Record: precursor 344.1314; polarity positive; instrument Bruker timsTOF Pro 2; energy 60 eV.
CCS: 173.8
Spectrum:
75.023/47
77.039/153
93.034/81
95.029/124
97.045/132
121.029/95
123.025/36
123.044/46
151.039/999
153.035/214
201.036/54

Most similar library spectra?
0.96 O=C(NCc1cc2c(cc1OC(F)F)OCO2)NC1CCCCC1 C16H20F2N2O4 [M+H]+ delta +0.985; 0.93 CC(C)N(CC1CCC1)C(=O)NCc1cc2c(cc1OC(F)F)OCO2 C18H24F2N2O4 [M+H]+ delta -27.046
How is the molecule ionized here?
[M+H]+
Mass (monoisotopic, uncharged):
343.1231
From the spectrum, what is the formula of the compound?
C16H19F2NO5
What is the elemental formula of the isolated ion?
C16H20F2NO5+
Annotate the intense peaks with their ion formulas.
153.035 C8H6FO2+; 151.039 C8H7O3+; 121.029 C7H5O2+; 93.034 C6H5O+; 77.039 C6H5+
Are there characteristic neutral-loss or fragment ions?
77.039 = phenyl
Enter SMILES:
CC1CC(C(=O)O)CN(Cc2cc3c(cc2OC(F)F)OCO3)C1
